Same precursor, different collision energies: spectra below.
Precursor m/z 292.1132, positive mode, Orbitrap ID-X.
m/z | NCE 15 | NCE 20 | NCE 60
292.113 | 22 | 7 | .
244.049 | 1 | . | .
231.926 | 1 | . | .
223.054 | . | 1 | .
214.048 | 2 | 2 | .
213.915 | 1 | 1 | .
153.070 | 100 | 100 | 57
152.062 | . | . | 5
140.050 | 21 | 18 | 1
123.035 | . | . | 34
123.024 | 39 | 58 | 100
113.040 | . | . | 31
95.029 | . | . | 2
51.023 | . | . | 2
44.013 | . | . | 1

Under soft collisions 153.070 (C12H9+) leads; under hard collisions 123.024 (C7H4FO+) leads.
Adduct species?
[M+H-H2O]+
Fragmentation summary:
153.070 C12H9+; 140.050 C7H7FNO+; 123.024 C7H4FO+
Predicted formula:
C19H16FNO2
Which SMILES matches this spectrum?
C(O)(CNC(=O)c1cccc(F)c1)c1cccc2ccccc12
